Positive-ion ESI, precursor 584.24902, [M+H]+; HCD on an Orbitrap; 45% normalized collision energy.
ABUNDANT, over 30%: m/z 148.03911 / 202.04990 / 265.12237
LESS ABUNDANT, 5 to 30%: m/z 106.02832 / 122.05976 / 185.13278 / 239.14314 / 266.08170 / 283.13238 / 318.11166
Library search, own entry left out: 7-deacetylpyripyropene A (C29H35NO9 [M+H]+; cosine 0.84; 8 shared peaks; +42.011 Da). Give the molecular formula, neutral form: C31H37NO10. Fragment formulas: 318.11166 C20H16NO3+; 266.08170 C16H12NO3+; 202.04990 C11H8NO3+. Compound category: Hydroxysteroids. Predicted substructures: ester; alcohol; pyridine. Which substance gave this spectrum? Pyripyropene A. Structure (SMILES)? CC(=O)OCC1(C)C(OC(C)=O)CCC2(C)C1CC(OC(C)=O)C1(C)Oc3cc(-c4cccnc4)oc(=O)c3C(O)C21. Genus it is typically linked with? Aspergillus.
